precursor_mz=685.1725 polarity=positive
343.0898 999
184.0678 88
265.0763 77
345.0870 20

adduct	[2M+H]+
formula	C13H18N4O3S2
instrument	Bruker timsTOF Pro 2
collision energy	20 eV
ccs	247.6
